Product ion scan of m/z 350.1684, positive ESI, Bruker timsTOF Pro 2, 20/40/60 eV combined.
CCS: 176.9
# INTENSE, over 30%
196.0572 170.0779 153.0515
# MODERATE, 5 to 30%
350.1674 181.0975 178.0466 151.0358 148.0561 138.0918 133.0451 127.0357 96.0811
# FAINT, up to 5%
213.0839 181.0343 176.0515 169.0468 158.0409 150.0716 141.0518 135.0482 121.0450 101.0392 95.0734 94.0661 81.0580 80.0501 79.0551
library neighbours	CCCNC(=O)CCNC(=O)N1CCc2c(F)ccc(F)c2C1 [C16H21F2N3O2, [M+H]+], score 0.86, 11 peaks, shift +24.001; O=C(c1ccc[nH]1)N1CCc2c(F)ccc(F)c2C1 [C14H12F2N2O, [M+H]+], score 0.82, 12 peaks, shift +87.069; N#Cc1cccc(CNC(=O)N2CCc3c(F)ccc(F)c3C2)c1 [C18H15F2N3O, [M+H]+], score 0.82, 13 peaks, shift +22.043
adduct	[M+H]+
candidate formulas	C18H21F2N3O2 (+2.7 ppm), C21H20FN3O (+6.0 ppm), C8H25F2N9S2 (-8.9 ppm); 50 CHNOPSFCl formulas within 10 ppm
formula	C18H21F2N3O2
fragments	196.0572 C10H8F2NO+, 178.0466 C10H6F2N+, 170.0779 C9H10F2N+, 153.0515 C9H7F2+, 133.0451 C9H6F+
groups	urea, benzene ring, aryl fluoride
smiles	Cc1noc(C)c1CC(C)NC(=O)N1CCc2c(F)ccc(F)c2C1
name	N-[1-(3,5-dimethyl-1,2-oxazol-4-yl)propan-2-yl]-5,8-difluoro-1,2,3,4-tetrahydroisoquinoline-2-carboxamide
